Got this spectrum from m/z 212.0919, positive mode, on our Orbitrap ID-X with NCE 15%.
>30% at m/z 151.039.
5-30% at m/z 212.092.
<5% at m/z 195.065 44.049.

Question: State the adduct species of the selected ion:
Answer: [M+H]+
Question: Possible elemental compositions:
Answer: C10H13NO4 (+0.8 ppm), C8H15F2NOS (+1.8 ppm), C7H14FNO5 (-4.6 ppm), C5H14ClN5O2 (+4.8 ppm)
Question: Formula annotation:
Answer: C10H13NO4
Question: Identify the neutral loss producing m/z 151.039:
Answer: C2H7NO
Question: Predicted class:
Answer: Benzenoids > Phenols
Question: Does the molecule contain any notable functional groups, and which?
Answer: amide, phenol, alcohol, methoxy, benzene ring
Question: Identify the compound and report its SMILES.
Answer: COc1cc(C(=O)NCCO)ccc1O
Question: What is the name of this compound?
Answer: Bryonamide B
